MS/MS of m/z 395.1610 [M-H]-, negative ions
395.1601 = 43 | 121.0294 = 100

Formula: C22H24N2O5
Precursor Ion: C22H23N2O5-
Fragments: 121.0294 C7H5O2-
Smiles: O=C1CC(C(=O)N2CCOc3cc(O)ccc3C2)CN1c1ccccc1OCC
Instrument: Bruker timsTOF Pro 2
Collision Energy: 20 eV
Ccs: 202.4
